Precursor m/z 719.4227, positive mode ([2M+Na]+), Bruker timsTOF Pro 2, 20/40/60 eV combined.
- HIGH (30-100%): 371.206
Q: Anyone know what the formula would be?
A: C18H28N4O3
